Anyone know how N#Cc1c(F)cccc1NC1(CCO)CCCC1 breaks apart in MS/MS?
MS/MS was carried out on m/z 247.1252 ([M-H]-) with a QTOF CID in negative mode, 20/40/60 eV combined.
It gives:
m/e | Relative intensity | Annotation
88.019 | 3 | C6H2N-
115.030 | 8 | C7H3N2-
135.036 | 100 | C7H4FN2-
247.124 | 20 | C14H16FN2O-
Collision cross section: 155.9
